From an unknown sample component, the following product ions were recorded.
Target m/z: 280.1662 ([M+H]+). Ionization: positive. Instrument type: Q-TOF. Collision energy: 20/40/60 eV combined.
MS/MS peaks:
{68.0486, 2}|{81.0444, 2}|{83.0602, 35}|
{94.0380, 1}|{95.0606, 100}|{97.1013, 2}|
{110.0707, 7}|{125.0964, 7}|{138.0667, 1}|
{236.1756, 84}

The [M+H]+ assignment implies a neutral mass of 280.1662 - 1.0073 = 279.1589 Da.
Within 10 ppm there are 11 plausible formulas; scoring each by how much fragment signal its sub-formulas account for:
C14H21N3O3 +2.3 ppm, 100%
C12H23F2N3S +3.0 ppm, 64%
C12H26NO4P -3.7 ppm, 85%
C8H22N7O2P +6.0 ppm, 99%
C12H18FN7 -6.6 ppm, 65%
Tied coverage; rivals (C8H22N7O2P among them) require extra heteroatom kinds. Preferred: C14H21N3O3, +2.3 ppm, RDBE 6.
What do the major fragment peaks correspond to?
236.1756 C13H22N3O+, loss of carbon dioxide (CO2)
125.0964 C8H13O+, loss of C6H9N3O2
110.0707 C5H8N3+, loss of C9H14O3
95.0606 C5H7N2+, loss of C9H15NO3
83.0602 C4H7N2+, loss of C10H15NO3
Rough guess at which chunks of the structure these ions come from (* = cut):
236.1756 *C(NC(=O)C1CC1C(C)(C)C)c1ccnn1C
125.0964 *C(=O)C1CC1C(C)(C)C
110.0707 *NC(*)c1ccnn1C
95.0606 *C(*)c1ccnn1C
The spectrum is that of rac-2-{[(1R,2R)-2-tert-butylcyclopropyl]formamido}-2-(1-methyl-1H-pyrazol-5-yl)acetic acid, C14H21N3O3, SMILES Cn1nccc1C(NC(=O)C1CC1C(C)(C)C)C(=O)O.
